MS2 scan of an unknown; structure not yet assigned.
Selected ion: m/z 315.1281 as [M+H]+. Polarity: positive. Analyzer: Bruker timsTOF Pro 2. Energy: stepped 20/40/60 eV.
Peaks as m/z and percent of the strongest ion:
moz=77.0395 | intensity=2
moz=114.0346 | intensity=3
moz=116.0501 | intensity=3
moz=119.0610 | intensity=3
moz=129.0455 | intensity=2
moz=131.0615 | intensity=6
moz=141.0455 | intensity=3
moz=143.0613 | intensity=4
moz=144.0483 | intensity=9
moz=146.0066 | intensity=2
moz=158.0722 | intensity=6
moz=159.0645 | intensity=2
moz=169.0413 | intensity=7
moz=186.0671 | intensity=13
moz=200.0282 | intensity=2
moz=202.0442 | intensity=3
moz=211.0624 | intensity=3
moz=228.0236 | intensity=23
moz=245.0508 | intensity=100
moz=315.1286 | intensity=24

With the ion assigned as [M+H]+, the free molecule has mass 315.1281 - 1.0073 = 314.1208.
The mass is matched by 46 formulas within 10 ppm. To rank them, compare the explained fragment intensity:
C9H15FN10S +7.1 ppm, 100%
C16H18N4OS +2.2 ppm, 99%
C14H20FN2O3P +4.0 ppm, 92%
C13H16F2N4O3 +5.7 ppm, 91%
C8H22N6O3S2 +4.3 ppm, 89%
Fragment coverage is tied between C16H18N4OS and C9H15FN10S; the assignment is C16H18N4OS (+2.2 ppm, RDBE 10).
Interpreting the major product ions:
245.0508 C11H9N4OS+, loss of C5H10
228.0236 C11H6N3OS+, loss of C5H13N
The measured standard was 6-[(3-methylbutan-2-yl)sulfanyl]-1-phenyl-1H,4H,5H-pyrazolo[3,4-d]pyrimidin-4-one (C16H18N4OS), SMILES CC(C)C(C)Sc1nc2c(cnn2-c2ccccc2)c(=O)[nH]1.
Stereoisomers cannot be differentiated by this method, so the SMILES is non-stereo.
